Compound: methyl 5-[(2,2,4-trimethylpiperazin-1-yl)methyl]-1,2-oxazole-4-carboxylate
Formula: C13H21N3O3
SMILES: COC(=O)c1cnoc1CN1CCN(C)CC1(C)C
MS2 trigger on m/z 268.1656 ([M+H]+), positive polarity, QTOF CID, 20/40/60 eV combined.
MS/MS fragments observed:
80.014 3
81.071 3
82.066 3
84.082 3
86.097 21
94.029 7
96.081 3
97.089 5
98.097 3
112.113 60
123.056 6
151.051 96
183.077 14
236.140 100
268.166 21
Ion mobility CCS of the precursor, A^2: 161.9
